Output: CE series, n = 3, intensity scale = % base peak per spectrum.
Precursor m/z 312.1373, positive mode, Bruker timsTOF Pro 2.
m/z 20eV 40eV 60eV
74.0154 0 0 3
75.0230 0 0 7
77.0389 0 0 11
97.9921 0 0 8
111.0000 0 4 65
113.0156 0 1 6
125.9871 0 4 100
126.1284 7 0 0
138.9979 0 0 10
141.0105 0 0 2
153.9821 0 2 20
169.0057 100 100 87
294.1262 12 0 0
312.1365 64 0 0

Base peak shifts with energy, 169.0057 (C8H6ClO2+) first, then 125.9871 (C6H3ClO+) at the top of the ramp.
adduct	[M+H]+
fragments	294.1262 C16H21ClNO2+; 169.0057 C8H6ClO2+; 153.9821 C7H3ClO2+; 125.9871 C6H3ClO+; 111.0000 C6H4Cl+; 77.0389 C6H5+
formula	C16H22ClNO3
smiles	C1(O)CCN(C(=O)c2ccc(Cl)cc2OC)CC(C)(C)C1
name	1-(4-chloro-2-methoxybenzoyl)-6,6-dimethylazepan-4-ol
